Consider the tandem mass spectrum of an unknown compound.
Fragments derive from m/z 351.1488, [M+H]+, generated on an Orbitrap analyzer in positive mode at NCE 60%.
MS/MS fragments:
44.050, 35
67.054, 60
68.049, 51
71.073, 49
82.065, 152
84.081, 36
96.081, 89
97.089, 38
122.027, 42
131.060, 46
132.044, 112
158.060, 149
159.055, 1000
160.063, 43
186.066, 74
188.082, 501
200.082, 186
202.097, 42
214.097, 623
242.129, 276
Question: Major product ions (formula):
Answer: 242.129 C14H16N3O+, 214.097 C12H12N3O+, 200.082 C11H10N3O+, 188.082 C10H10N3O+, 159.055 C9H7N2O+
Question: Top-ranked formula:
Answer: C16H22N4O3S
Question: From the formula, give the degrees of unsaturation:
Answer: 8
Question: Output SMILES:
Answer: CN(C1CCCN(c2nc3ccccc3c(=O)n2C)C1)S(C)(=O)=O
